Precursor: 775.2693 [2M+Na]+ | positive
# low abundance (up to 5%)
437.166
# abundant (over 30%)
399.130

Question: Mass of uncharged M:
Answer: 376.1399
Question: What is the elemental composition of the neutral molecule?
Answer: C20H19F3N2O2
Question: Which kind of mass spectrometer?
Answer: Bruker timsTOF Pro 2
Question: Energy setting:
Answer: 20 eV
Question: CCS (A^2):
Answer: 271.4
